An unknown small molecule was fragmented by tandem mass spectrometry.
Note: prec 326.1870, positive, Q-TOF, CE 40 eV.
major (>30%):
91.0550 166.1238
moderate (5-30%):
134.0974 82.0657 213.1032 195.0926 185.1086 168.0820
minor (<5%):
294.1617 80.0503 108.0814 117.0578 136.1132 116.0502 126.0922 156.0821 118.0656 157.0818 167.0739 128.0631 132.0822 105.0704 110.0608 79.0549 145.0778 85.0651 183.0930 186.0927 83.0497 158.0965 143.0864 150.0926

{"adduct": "[M+H]+", "formula": "C19H23N3O2", "smiles": "CC#CCN1CCC(OC)(c2nc(Cc3ccccc3)no2)CC1"}
